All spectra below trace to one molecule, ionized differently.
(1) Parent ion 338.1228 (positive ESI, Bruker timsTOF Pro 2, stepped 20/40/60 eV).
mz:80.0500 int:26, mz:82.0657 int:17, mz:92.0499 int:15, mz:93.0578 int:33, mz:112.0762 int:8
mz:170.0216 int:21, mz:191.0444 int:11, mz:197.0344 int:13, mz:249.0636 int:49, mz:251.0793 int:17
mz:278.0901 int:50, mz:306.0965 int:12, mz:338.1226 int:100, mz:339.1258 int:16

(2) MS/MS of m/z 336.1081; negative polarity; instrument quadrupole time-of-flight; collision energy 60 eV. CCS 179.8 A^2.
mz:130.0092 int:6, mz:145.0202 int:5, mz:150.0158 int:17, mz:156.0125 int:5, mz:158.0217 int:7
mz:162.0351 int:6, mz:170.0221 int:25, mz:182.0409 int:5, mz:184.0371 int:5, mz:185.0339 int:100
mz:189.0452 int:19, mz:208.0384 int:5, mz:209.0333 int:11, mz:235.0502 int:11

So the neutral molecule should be 337.1155 from 338.1228 as [M+H]+; 337.1154 from 336.1081 as [M-H]-.
Q: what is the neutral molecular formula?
C15H14F3N5O
Assigned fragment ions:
from the [M+H]+ precursor, 251.0793 C13H10F3N2+, 249.0636 C13H8F3N2+, 170.0216 C8H3F3N+, 82.0657 C5H8N+, 80.0500 C5H6N+
2D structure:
FC(F)(F)c1cc(N2CC(OC)C(c3c[nH]nn3)C2)ccc1C#N
